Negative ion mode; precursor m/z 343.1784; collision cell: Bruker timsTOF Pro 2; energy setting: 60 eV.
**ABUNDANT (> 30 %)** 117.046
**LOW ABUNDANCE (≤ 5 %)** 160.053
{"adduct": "[M-H]-", "candidate_formulas": "C18H24N4O3 (+2.4 ppm), C14H29FO8 (+3.0 ppm), C16H21FN8 (-4.8 ppm), C13H24F4N4O2 (+6.2 ppm), C11H21FN10O2 (+6.9 ppm); 41 CHNOPSFCl formulas within 10 ppm", "formula": "C18H24N4O3", "precursor_ion": "C18H23N4O3-", "fragments": "117.046 C7H5N2-", "smiles": "CCN(CC1CCOC1)C(=O)CCNC(=O)c1[nH]nc2ccccc12", "name": "N-ethyl-3-[(2H-indazol-3-yl)formamido]-N-[(oxolan-3-yl)methyl]propanamide"}
